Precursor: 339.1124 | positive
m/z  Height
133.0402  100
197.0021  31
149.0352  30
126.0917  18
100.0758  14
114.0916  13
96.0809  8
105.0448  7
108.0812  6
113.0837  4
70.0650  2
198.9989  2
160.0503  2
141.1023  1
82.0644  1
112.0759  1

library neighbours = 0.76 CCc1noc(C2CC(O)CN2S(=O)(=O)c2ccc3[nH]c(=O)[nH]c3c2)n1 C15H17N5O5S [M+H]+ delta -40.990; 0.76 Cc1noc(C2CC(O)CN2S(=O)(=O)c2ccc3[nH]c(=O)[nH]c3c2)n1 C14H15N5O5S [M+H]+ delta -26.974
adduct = [M+H]+
formula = C14H18N4O4S
fragments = 197.0021 C7H5N2O3S+; 133.0402 C7H5N2O+; 126.0917 C7H12NO+; 114.0916 C6H12NO+; 108.0812 C7H10N+; 105.0448 C6H5N2+; 100.0758 C5H10NO+; 96.0809 C6H10N+
smiles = N1(C2CN(S(=O)(=O)c3ccc4[nH]c(=O)[nH]c4c3)C2)CCC(O)C1
instrument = Bruker timsTOF Pro 2
collision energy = 40 eV
ccs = 181.0
